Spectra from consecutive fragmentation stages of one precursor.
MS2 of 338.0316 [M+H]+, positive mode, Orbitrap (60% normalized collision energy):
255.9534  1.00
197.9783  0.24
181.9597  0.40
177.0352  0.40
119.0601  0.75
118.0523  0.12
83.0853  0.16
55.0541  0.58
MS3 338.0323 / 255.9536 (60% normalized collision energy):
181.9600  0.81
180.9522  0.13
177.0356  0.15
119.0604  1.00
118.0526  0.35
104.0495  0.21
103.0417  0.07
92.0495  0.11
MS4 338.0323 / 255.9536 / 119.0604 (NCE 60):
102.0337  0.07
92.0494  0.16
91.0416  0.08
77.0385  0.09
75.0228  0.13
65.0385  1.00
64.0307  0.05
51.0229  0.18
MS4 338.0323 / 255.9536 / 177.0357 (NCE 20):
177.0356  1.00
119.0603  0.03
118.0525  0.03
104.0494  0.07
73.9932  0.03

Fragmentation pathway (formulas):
C14H17BrN3S+, minus C6H10 gives C8H7BrN3S+, minus Br gives C8H7N3S+
1. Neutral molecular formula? C14H16BrN3S
2. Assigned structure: S=c1[nH]nc(-c2ccccc2Br)n1C1CCCCC1
